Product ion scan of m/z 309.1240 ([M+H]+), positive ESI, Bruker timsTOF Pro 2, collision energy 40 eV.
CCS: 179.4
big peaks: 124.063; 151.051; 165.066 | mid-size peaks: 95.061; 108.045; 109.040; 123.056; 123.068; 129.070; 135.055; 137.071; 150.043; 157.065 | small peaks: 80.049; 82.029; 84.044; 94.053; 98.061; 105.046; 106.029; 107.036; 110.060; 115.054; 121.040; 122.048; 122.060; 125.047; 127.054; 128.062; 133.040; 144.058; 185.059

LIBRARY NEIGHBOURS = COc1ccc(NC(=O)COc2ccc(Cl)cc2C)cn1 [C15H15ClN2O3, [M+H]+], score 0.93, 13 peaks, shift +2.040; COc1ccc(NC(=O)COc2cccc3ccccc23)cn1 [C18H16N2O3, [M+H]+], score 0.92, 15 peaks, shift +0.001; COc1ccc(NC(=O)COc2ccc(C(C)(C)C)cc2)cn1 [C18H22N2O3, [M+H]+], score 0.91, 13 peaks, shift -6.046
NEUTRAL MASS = 308.1161
FORMULA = C18H16N2O3
FRAGMENTS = 165.066 C8H9N2O2+, 151.051 C7H7N2O2+, 124.063 C6H8N2O+
SMILES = COc1ccc(NC(=O)COc2ccc3ccccc3c2)cn1
